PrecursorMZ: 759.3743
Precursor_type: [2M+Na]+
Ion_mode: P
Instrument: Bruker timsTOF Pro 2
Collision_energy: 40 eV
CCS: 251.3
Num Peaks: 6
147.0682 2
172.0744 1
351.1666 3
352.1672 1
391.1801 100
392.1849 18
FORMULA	C19H26F2N2O3
RDBE	7
GROUPS	amide, methoxy, aniline nitrogen, benzene ring, pyrrolidine
SMILES	COC1(C(=O)NC2CCN(c3ccccc3OC(F)F)C2)CCCCC1
